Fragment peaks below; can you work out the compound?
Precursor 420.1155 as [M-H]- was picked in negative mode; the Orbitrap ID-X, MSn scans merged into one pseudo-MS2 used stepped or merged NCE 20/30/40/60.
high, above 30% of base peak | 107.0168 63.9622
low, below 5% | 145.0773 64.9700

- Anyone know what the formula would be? C20H24ClN3O3S
- Predicted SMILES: C(=O)(NCc1ccc(Cl)cc1)Nc1ccc2c(c1)CCCN2S(=O)(=O)CCC
